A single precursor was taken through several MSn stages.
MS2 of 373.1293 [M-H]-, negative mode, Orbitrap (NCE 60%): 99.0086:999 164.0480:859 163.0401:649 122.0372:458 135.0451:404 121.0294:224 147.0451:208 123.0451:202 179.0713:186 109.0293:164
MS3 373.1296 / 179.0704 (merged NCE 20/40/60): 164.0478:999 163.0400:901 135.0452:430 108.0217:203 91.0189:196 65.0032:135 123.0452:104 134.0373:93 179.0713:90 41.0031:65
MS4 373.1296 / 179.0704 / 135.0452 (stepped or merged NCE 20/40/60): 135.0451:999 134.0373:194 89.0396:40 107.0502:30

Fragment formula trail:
C20H21O7-, minus C10H10O4 gives C10H11O3-, minus C2H4O gives C8H7O2-
{"formula": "C20H22O7", "class": "Lignans, neolignans and related compounds > Furanoid lignans > Tetrahydrofuran lignans", "np_class": "Shikimates and Phenylpropanoids > Lignans > Dibenzylbutyrolactone lignans", "smiles": "COc1cc(CC2COC(=O)C2(O)Cc2ccc(O)c(OC)c2)ccc1O"}
